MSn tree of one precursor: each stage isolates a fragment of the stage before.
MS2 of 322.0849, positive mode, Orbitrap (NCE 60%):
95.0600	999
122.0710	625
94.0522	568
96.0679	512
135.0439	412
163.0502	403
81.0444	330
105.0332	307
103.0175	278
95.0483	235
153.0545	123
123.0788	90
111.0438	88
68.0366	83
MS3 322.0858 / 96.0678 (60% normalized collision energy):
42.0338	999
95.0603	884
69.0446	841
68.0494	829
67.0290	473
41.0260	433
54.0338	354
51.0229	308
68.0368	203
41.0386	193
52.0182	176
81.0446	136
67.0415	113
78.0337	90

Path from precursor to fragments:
C14H16N3O4S+, minus C9H8NO4S gives C5H8N2+
Adduct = [M+H]+
Formula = C14H15N3O4S
Smiles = COC(=O)c1ccc(S(=O)(=O)N2CCn3nccc3C2)cc1
